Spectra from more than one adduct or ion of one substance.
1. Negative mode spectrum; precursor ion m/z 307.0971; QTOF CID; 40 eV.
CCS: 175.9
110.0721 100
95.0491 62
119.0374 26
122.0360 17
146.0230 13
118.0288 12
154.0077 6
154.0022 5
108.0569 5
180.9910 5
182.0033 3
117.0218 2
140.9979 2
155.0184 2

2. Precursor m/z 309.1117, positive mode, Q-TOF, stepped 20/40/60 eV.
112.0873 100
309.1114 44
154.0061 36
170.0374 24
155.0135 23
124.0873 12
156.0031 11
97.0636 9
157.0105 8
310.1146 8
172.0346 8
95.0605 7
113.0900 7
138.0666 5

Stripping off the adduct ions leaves 308.1044 from 307.0971 as [M-H]-; 308.1044 from 309.1117 as [M+H]+.
1. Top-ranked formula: C14H17ClN4O2
2. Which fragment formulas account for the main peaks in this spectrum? from the [M+H]+ precursor, 170.0374 C8H9ClNO+, 154.0061 C7H5ClNO+, 124.0873 C6H10N3+, 112.0873 C5H10N3+, 95.0605 C5H7N2+
3. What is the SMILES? COc1c(Cl)cccc1NCC(=O)Nc1cc(C)nn1C
